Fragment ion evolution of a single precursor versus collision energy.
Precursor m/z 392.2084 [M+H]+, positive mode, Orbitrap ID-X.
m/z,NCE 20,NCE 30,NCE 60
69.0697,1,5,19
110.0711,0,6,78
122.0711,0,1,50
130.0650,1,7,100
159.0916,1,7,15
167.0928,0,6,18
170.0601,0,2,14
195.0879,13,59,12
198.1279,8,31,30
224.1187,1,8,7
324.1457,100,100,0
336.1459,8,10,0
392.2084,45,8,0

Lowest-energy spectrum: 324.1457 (C17H18N5O2+) on top. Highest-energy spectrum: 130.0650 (C9H8N+) on top.
FORMULA: C22H25N5O2
CLASS: Pyrroloindoles
NAME: 3,12-Dihydroroquefortine
SMILES: C=CC(C)(C)C12CC3C(=O)NC(Cc4cnc[nH]4)C(=O)N3C1Nc1ccccc12
